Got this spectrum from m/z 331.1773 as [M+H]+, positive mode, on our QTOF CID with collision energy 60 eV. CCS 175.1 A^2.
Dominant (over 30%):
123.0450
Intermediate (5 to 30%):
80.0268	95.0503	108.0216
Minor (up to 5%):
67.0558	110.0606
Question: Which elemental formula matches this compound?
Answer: C17H22N4O3
Question: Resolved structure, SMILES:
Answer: CCc1occc1C(=O)N1CCC(c2cc(O)nc(N(C)C)n2)C1
